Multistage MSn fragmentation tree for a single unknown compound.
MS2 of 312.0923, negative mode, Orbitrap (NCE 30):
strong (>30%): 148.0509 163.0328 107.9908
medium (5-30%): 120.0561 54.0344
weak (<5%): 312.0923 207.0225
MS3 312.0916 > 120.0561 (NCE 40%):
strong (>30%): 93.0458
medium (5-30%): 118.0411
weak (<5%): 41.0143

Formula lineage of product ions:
C15H14N5OS- -(C9H8N2OS)-> C6H6N3-
Adduct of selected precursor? [M-H]-
What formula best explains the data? C15H15N5OS
Predicted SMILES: Cc1cc(CNC(=O)c2cc(-c3cccs3)nn2C)ncn1
